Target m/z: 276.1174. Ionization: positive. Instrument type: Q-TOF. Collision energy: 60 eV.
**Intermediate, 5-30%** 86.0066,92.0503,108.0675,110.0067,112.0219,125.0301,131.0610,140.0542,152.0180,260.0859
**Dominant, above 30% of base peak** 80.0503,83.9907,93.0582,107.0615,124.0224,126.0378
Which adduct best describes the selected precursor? [M+H]+
Monoisotopic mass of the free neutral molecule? 275.1092
Formula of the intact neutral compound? C14H17N3OS
Degrees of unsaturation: 8
SMILES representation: CC(C)(C)c1ncc(C(=O)NCc2ccncc2)s1
